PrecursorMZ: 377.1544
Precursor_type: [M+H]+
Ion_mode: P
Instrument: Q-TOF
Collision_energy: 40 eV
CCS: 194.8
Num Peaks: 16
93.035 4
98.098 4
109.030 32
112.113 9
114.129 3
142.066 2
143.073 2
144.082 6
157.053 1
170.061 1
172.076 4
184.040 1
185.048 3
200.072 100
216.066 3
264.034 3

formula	C19H24N2O4S
smiles	Cc1ccoc1C(=O)Nc1ccc(S(=O)(=O)N2CC(C)CC(C)C2)cc1
